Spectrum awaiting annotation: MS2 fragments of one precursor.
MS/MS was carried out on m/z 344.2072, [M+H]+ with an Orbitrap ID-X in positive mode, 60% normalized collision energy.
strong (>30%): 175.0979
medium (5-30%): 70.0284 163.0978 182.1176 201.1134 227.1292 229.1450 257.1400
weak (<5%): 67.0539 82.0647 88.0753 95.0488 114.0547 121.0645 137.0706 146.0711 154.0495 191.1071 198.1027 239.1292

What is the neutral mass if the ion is [M+H]+? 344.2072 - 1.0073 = 343.1999 Da.
The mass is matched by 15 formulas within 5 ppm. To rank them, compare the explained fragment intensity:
C18H25N5O2 -2.6 ppm, 98%
C9H27FN9O2P -3.0 ppm, 89%
C16H24F3N5 +4.5 ppm, 60%
Fragment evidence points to C18H25N5O2; deviation -2.6 ppm, 9 rings plus double bonds.
With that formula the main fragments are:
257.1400 C14H17N4O+, loss of morpholine (C4H9NO)
229.1450 C13H17N4+, loss of C5H9NO2
227.1292 C13H15N4+, loss of C5H11NO2
201.1134 C11H13N4+, loss of C7H13NO2
182.1176 C10H16NO2+, loss of C8H10N4
175.0979 C9H11N4+, loss of C9H15NO2
163.0978 C8H11N4+, loss of C10H15NO2
Likely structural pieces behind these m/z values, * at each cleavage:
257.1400 *C(=O)C1CCN(c2ncnc3[nH]cc(CC)c23)CC1
229.1450 *C1CCN(c2ncnc3[nH]cc(CC)c23)CC1
227.1292 *C1CCN(c2ncnc3[nH]cc(CC)c23)CC1
182.1176 *CCC(CC*)C(=O)N1CCOCC1
Solution: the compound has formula C18H25N5O2 and SMILES CCc1c[nH]c2ncnc(N3CCC(C(=O)N4CCOCC4)CC3)c12.
